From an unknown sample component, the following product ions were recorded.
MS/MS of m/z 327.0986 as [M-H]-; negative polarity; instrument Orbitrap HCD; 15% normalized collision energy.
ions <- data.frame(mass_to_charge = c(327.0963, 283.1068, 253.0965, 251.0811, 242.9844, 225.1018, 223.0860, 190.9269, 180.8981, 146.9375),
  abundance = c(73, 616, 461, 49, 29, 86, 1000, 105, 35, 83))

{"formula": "C17H16N2O5", "smiles": "c12c(C(=O)O)c(C)nc(C)c1c(O)nc1cc(OC)c(OC)cc12"}
